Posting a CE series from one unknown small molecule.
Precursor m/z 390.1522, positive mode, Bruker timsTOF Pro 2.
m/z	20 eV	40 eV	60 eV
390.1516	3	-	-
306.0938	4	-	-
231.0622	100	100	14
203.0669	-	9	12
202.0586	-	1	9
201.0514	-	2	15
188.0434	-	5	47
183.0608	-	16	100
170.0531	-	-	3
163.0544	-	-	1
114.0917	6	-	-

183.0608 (C13H8F+) becomes the base peak at high energy, while 231.0622 (C14H9F2O+) holds that role at low energy.
Anyone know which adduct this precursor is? [M+H]+
What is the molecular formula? C21H21F2NO4
What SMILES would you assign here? Cc1cc(F)ccc1-c1ccc(C(=O)N(CC(=O)O)C2CCOCC2)cc1F
